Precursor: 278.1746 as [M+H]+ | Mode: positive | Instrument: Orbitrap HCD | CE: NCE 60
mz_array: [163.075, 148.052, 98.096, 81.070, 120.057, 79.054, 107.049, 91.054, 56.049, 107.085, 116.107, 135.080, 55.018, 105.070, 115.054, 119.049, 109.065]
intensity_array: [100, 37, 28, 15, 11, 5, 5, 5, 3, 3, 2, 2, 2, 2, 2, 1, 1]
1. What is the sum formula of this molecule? C16H23NO3
2. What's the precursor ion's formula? C16H24NO3+
3. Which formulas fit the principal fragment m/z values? 163.075 C10H11O2+; 148.052 C9H8O2+; 120.057 C8H8O+; 98.096 C6H12N+; 81.070 C6H9+
4. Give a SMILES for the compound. CC(C)c1ccc(C(=O)NC2CCCCC2O)c(O)c1
